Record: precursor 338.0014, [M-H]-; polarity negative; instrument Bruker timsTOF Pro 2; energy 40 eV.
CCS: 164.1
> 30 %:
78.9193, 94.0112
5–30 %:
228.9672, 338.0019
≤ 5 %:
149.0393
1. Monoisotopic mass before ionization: 339.0082
2. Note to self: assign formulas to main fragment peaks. 228.9672 C9H7BrFO-; 94.0112 C2H2F2NO-; 78.9193 Br-
3. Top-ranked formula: C12H13BrF3NO2
4. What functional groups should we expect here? amide, alcohol, benzene ring, aryl fluoride, aryl bromide
5. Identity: N-{2-[(3-bromo-4-fluorophenyl)methyl]-3-hydroxypropyl}-2,2-difluoroacetamide
6. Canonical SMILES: O=C(NCC(CO)Cc1ccc(F)c(Br)c1)C(F)F
